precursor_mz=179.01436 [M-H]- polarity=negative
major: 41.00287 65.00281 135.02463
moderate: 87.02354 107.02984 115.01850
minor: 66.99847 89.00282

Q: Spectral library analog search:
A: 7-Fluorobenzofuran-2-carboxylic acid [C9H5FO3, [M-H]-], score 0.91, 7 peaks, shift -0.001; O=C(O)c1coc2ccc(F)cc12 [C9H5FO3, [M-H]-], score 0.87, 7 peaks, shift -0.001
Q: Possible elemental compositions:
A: C4H6ClFN4O (+1.2 ppm), C7H7F3S (-2.3 ppm), C12H4O2 (+2.8 ppm), C9H5FO3 (-3.5 ppm); 6 CHNOPSFCl formulas within 5 ppm
Q: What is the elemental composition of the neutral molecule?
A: C9H5FO3
Q: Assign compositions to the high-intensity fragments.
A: 135.02463 C8H4FO-, 115.01850 C8H3O-, 107.02984 C7H4F-
Q: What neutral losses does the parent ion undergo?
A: CO2 (carbon dioxide) to 135.02463
Q: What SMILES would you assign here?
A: O=C(O)c1coc2cc(F)ccc12
Q: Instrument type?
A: Orbitrap ID-X
Q: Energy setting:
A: NCE 60%
